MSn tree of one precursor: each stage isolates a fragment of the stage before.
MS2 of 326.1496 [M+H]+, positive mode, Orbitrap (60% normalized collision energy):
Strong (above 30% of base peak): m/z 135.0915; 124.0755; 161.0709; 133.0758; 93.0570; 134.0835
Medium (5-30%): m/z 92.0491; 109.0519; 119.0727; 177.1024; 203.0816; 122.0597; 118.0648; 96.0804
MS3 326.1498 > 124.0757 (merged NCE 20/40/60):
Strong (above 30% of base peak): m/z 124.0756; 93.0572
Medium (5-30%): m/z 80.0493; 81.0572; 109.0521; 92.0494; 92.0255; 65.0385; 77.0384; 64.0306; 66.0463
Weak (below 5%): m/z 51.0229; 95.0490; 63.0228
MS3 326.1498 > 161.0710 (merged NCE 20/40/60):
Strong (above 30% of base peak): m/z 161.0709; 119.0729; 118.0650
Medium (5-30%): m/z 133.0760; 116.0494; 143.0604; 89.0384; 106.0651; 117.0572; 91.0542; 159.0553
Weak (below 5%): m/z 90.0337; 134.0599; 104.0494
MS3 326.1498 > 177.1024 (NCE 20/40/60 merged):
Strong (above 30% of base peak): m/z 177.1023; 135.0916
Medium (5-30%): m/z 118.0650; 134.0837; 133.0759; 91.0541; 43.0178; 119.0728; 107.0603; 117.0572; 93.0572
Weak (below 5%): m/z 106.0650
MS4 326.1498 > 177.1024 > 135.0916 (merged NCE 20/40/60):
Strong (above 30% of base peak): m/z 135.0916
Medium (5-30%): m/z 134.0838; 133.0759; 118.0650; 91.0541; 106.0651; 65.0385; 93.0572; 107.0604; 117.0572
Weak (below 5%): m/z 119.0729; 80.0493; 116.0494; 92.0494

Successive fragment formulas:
C18H20N3O3+ -(C11H10N2O2)-> C7H10NO+
C18H20N3O3+ -(C9H11NO2)-> C9H9N2O+
C18H20N3O3+ -(C8H7NO2)-> C10H13N2O+ -(C2H2O)-> C8H11N2+
Question: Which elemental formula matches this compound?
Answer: C18H19N3O3
Question: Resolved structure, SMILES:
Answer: COc1ccc(NC(=O)Nc2ccc3c(c2)CCN3C(C)=O)cc1
